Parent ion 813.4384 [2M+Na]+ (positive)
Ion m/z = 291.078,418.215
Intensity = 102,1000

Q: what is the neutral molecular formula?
C20H33N3O3S
Which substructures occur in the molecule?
sulfonamide, urea, benzene ring
Translate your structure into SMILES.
CC1CCC(N(C)C(=O)NCc2ccc(CS(=O)(=O)NC(C)C)cc2)CC1
MS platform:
Bruker timsTOF Pro 2
Collision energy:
20/40/60 eV combined
CCS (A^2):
269.2
